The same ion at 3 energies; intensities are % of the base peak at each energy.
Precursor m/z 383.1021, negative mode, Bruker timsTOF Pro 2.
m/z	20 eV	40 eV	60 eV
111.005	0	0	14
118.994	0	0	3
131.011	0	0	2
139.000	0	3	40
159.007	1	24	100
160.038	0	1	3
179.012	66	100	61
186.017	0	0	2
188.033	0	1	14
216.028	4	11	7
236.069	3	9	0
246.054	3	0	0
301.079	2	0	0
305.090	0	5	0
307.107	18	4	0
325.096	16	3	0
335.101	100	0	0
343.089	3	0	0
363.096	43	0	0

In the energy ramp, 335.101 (C17H14F3N2O2-) starts as the base peak and 159.007 (C7H2F3O-) ends as it.
Adduct	[M-H]-
Fragments	363.096 C18H14F3N2O3-; 335.101 C17H14F3N2O2-; 325.096 C16H13F4N2O-; 216.028 C9H5F3NO2-; 188.033 C8H5F3NO-; 179.012 C7H3F4O-; 159.007 C7H2F3O-; 139.000 C7HF2O-
Formula	C18H16F4N2O3
Smiles	c1c(C(F)(F)F)ccc(OCC(=O)Nc2cccc(C(=O)NCC)c2)c1F
